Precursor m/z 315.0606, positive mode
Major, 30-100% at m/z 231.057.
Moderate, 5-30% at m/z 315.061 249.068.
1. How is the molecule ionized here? [M+H]+
2. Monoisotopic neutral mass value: 314.0525
3. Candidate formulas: C16H8F6 (+1.0 ppm), C14H5F3N6 (+1.7 ppm), C16H11FN2O2S (+2.5 ppm), C21H8F2O (-3.2 ppm); 42 CHNOPSFCl formulas within 5 ppm
4. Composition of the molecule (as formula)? C16H11FN2O2S
5. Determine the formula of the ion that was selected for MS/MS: C16H12FN2O2S+
6. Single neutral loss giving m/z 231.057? C4H4S
7. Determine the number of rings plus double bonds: 12
8. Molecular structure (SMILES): CC(=O)c1nn(-c2ccc(F)cc2)cc1C(=O)c1cccs1
9. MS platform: Orbitrap ID-X
10. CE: NCE 20%
